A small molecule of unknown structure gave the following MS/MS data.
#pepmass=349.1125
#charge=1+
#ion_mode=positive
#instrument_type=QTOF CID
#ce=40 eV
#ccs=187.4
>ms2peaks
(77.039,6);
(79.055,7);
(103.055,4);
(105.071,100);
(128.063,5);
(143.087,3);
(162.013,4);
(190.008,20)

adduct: [M+H]+
neutral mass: 348.1045
fragments: 190.008 C8H4N3OS+; 162.013 C7H4N3S+; 143.087 C11H11+; 128.063 C10H8+; 105.071 C8H9+; 103.055 C8H7+; 79.055 C6H7+; 77.039 C6H5+
diagnostic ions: 77.039 = phenyl
formula: C19H16N4OS
groups: amide, benzene ring, thiazole, alkyne
smiles: C#CCN(Cc1ccc(C)cc1)C(=O)c1csc(-c2cnccn2)n1
